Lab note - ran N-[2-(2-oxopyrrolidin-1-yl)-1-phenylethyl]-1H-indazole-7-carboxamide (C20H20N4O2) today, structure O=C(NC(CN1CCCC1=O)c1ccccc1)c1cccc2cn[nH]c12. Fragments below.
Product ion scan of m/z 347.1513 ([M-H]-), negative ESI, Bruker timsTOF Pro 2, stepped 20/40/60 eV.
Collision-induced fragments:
#, ProductMz, rel_int
1, 84.0456, 10
2, 117.0460, 19
3, 159.0566, 15
4, 244.0878, 2
5, 249.0907, 3
6, 262.0985, 60
7, 347.1512, 100
